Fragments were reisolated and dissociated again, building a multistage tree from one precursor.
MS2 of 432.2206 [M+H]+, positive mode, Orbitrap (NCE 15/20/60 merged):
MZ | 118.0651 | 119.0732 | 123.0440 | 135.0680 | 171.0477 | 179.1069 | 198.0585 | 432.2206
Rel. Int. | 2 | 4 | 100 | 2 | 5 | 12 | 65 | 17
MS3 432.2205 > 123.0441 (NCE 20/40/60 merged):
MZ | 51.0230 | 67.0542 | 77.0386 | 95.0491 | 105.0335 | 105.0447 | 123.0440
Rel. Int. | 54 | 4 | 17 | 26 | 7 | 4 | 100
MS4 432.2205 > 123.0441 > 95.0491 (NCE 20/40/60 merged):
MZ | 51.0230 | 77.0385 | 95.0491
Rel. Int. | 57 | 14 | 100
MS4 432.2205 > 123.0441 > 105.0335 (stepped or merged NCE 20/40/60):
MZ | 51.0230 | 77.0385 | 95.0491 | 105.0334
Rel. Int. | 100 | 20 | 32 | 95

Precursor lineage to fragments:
C24H34NO4S+ -(C17H27NO2S)-> C7H7O2+ -(CO)-> C6H7O+
C24H34NO4S+ -(C17H27NO2S)-> C7H7O2+ -(H2O)-> C7H5O+
Question: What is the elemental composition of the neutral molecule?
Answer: C24H33NO4S
Question: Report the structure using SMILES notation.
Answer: CC(C)(C)Oc1cc(CCC(C)(C)N2Cc3ccc(S(C)(=O)=O)cc3C2)ccc1O
